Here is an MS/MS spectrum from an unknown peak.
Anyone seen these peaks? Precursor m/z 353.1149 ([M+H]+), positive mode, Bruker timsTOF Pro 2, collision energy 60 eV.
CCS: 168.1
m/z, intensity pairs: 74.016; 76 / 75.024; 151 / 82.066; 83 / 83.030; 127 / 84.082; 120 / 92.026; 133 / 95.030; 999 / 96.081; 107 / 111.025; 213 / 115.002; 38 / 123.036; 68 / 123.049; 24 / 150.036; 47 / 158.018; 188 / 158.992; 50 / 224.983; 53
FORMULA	C14H19F3N2O3S
SMILES	CNCC1CCN(S(=O)(=O)c2ccccc2OC(F)(F)F)CC1
NAME	methyl({1-[2-(trifluoromethoxy)benzenesulfonyl]piperidin-4-yl}methyl)amine
